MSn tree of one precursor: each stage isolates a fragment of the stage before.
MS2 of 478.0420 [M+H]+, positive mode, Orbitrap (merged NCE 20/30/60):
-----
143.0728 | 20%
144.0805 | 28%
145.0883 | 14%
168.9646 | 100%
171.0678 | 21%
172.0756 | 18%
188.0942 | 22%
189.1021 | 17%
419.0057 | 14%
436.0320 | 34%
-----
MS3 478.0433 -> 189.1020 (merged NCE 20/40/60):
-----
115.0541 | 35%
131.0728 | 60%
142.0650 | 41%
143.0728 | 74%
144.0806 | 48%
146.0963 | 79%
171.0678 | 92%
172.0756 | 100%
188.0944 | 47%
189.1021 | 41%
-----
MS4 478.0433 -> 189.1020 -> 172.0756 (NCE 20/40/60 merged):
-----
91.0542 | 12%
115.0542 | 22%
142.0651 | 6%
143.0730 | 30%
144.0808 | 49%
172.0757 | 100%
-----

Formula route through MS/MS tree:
C20H21BrN3O4S+ -(C9H8BrNO3S)-> C11H13N2O+ -(H3N)-> C11H10NO+
FORMULA	C20H20BrN3O4S
SMILES	CC(=O)Nc1onc(C)c1-c1ccc(C)c(S(=O)(=O)NCc2ccc(Br)cc2)c1
NAME	N-[4-(3-{[(4-BROMOPHENYL)METHYL]SULFAMOYL}-4-METHYLPHENYL)-3-METHYL-1,2-OXAZOL-5-YL]ACETAMIDE
